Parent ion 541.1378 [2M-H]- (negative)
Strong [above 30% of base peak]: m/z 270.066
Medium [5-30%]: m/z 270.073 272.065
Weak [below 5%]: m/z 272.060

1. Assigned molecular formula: C11H14ClN3O3
2. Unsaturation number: 6
3. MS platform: Bruker timsTOF Pro 2
4. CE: 20/40 eV combined
5. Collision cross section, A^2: 213.2
